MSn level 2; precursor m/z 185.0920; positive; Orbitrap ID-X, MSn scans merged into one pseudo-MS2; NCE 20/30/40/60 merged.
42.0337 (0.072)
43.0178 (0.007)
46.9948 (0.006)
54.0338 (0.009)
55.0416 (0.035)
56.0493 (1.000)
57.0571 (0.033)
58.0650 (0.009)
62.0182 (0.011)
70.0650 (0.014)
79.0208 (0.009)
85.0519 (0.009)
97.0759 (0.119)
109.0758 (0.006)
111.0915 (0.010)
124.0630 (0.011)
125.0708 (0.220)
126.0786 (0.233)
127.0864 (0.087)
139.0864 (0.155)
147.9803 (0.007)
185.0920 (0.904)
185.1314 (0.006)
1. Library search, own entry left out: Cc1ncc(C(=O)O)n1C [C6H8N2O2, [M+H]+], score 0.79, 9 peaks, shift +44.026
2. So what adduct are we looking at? [M+H]+
3. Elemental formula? C8H12N2O3
4. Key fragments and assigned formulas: 139.0864 C7H11N2O+, 127.0864 C6H11N2O+, 126.0786 C6H10N2O+, 125.0708 C6H9N2O+, 97.0759 C5H9N2+
5. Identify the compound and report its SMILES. Cc1nn(C)c(C)c1OCC(=O)O
